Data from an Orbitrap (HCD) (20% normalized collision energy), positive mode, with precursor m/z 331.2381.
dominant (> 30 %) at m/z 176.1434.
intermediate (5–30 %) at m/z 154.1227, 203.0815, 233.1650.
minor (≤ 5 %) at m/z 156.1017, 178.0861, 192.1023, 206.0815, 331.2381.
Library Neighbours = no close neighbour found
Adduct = [M+H]+
Neutral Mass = 330.2307
Candidate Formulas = C20H30N2O2 (+0.3 ppm), C13H30N8S (-1.8 ppm), C13H27FN8O (+5.0 ppm); 8 CHNOPSFCl formulas within 5 ppm
Formula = C20H30N2O2
Groups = amide; benzene ring; pyrrolidine
Smiles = CC(C)(C)CC(=O)NCC(=O)N1CCCC1CCc1ccccc1
